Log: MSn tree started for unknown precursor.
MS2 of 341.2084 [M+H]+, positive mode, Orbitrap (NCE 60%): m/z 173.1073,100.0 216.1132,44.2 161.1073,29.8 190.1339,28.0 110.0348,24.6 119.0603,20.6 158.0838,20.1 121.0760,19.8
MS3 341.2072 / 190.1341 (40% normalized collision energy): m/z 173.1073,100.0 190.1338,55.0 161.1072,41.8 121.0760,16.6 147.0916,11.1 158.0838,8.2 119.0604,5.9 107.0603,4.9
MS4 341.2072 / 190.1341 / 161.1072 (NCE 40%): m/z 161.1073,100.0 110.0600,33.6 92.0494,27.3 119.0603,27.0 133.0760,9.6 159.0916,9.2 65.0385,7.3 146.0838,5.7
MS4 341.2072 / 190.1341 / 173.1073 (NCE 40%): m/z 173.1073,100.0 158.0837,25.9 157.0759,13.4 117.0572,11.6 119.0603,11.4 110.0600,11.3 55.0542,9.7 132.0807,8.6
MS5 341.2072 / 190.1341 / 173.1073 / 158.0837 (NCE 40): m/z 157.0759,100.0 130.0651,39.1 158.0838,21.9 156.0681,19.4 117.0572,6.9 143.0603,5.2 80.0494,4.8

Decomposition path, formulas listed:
C18H25N6O+, minus C7H9N3O gives C11H16N3+, minus CH3N gives C10H13N2+
C18H25N6O+, minus C7H9N3O gives C11H16N3+, minus H3N gives C11H13N2+, minus CH3 gives C10H10N2+
Q: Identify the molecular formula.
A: C18H24N6O
Q: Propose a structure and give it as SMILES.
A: N1(C(=O)Nc2cnn(C(C)C)c2)Cc2ncccc2N2CCCC2C1
